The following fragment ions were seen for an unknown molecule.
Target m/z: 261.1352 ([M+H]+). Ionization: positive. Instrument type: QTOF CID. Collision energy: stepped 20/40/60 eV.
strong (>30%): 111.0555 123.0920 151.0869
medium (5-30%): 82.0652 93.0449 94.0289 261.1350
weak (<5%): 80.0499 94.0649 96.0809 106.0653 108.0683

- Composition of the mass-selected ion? C13H17N4O2+
- What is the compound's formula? C13H16N4O2
- DBE: 8
- What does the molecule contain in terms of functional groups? amide; phenol; pyridine; pyrazole
- What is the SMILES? Cc1nn(C)c(C)c1CC(=O)Nc1ncccc1O
